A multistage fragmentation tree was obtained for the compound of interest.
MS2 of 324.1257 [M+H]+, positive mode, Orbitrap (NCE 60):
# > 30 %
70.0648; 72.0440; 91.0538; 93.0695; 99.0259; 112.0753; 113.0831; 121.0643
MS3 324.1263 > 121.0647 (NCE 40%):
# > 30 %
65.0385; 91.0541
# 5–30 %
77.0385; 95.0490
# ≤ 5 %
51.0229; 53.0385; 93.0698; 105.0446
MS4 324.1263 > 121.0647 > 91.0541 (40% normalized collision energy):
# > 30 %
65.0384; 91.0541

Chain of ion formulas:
C16H22NO4S+ -(C8H13NO3S)-> C8H9O+ -(CH2O)-> C7H7+
FORMULA: C16H21NO4S
SMILES: COC(=O)CSC1CCN(C(=O)COc2ccc(C)cc2)C1
